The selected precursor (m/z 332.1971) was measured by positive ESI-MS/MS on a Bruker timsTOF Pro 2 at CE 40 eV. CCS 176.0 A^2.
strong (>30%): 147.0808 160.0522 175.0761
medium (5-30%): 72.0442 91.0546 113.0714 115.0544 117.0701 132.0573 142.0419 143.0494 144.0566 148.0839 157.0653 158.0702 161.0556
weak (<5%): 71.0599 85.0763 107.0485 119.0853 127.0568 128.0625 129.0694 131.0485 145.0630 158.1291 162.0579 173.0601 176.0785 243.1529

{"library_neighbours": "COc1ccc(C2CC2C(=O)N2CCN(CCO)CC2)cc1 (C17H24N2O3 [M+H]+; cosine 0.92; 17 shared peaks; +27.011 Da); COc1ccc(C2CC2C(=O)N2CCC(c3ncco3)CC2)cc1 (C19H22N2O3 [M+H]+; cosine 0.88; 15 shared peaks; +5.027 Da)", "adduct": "[M+H]+", "formula": "C18H25N3O3", "precursor_ion": "C18H26N3O3+", "fragments": "175.0761 C11H11O2+, 157.0653 C11H9O+, 147.0808 C10H11O+", "groups": "amide; methoxy; urea; benzene ring; piperazine", "name": "rac-4-[(1R,2R)-2-(4-methoxyphenyl)cyclopropanecarbonyl]-N,N-dimethylpiperazine-1-carboxamide", "smiles": "COc1ccc(C2CC2C(=O)N2CCN(C(=O)N(C)C)CC2)cc1"}
